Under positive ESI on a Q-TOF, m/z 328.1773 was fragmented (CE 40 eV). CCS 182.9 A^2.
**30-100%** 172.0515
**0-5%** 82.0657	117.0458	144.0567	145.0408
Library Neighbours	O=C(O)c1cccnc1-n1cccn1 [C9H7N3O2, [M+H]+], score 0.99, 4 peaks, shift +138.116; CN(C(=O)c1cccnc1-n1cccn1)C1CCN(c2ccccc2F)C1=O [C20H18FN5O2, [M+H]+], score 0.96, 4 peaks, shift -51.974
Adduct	[M+H]+
Formula	C17H21N5O2
Fragments	172.0515 C9H6N3O+
Smiles	CNC(=O)CC1CCN(C(=O)c2cnn(-c3cccnc3)c2)CC1
